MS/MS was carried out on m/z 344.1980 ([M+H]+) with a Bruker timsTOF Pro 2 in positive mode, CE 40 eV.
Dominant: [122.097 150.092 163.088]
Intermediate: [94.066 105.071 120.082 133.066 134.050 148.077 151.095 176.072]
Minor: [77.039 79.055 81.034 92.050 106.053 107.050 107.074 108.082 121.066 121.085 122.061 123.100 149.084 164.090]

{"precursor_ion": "C19H26N3O3+", "formula": "C19H25N3O3", "rdbe": "9", "name": "2-[5-(methoxymethyl)furan-2-yl]-N-[1-(pyridin-4-yl)propyl]pyrrolidine-1-carboxamide", "smiles": "CCC(NC(=O)N1CCCC1c1ccc(COC)o1)c1ccncc1"}
